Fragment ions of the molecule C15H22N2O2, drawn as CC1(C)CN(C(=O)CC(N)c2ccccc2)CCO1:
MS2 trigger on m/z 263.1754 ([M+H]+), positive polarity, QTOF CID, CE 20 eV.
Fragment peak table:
>30%: m/z 142.087 [C7H12NO2+]
5-30%: m/z 246.149 [C15H20NO2+], 106.066 [C7H8N+]
<5%: m/z 263.176 [C15H23N2O2+], 158.118 [C8H16NO2+], 73.066 [C4H9O+]
CCS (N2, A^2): 166.6
